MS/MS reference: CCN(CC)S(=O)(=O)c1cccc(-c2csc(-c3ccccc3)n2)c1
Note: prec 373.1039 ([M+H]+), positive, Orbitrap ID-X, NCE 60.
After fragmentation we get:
peak_mz | height | Annotation
---: | ---: | ---:
44.0496 | 9.1 | C2H6N+
58.0652 | 16.6 | C3H8N+
72.0808 | 22.4 | C4H10N+
89.0387 | 2.6 | 
121.0110 | 4.5 | 
133.0109 | 4.5 | 
134.0186 | 91.2 | 
203.0731 | 2.1 | 
236.0530 | 63.1 | C15H10NS+
237.0607 | 100.0 | C15H11NS+
238.0681 | 2.1 | C15H12NS+
269.0504 | 20.9 | 
